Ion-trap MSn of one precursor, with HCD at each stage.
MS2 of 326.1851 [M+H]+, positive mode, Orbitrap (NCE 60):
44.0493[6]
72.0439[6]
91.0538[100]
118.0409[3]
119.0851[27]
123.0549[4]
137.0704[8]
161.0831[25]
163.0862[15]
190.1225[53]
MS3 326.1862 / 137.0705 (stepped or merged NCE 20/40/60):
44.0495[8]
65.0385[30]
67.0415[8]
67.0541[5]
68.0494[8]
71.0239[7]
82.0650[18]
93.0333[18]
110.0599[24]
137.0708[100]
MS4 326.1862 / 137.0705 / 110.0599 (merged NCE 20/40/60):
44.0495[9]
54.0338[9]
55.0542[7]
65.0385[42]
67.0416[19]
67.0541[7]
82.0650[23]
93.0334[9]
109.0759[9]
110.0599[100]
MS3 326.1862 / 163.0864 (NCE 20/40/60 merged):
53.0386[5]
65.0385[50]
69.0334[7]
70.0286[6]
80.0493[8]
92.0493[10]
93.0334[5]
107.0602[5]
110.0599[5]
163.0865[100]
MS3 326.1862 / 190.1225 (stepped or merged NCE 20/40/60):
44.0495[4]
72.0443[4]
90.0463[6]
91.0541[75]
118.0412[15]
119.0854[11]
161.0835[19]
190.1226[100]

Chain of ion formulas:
C19H24N3O2+, minus C12H15NO gives C7H9N2O+, minus CHN gives C6H8NO+
C19H24N3O2+, minus C10H13NO gives C9H11N2O+
C19H24N3O2+, minus C7H8N2O gives C12H16NO+
- Suggest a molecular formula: C19H23N3O2
- Structure, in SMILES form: c1ccccc1C(CC)C(=O)NCCn1cnc(C2CC2)cc1=O
